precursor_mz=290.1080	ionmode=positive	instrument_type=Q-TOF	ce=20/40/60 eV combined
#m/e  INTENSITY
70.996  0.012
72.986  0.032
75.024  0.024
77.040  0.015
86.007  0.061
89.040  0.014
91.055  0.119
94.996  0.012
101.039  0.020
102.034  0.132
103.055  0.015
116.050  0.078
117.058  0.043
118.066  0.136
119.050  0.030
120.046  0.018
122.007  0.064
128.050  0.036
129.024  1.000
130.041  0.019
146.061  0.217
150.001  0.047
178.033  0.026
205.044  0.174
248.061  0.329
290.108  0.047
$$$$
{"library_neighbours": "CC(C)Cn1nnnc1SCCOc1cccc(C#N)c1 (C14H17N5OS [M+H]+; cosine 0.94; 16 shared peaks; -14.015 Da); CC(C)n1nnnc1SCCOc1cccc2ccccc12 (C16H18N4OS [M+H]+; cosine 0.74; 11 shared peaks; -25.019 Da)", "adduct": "[M+H]+", "candidate_formulas": "C10H22ClFNO3P (-0.9 ppm), C13H15N5OS (+3.4 ppm), C11H17FN3O3P (+5.4 ppm), C7H15ClF3N7 (-7.7 ppm), C10H19N5OS2 (-8.2 ppm); 34 CHNOPSFCl formulas within 10 ppm", "formula": "C13H15N5OS", "neutral_losses": "C3H6 (propene) to 248.061", "smiles": "CC(C)n1nnnc1SCCOc1cccc(C#N)c1"}
